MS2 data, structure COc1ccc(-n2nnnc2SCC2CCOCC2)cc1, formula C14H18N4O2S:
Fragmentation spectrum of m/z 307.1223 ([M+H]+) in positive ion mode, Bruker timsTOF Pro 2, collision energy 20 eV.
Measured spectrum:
{"ms2": {"69.0701": [11, "C5H9+"], "79.0546": [4, "C6H7+"], "81.0700": [17, "C6H9+"], "99.0807": [64, "C6H11O+"], "131.0528": [29, "C6H11OS+"], "147.0550": 4, "148.0629": 4, "149.0707": 2, "181.0433": 100, "183.0392": 5, "193.0431": 7, "279.1161": 16, "307.1235": [13, "C14H19N4O2S+"]}}
CCS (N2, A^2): 169.1
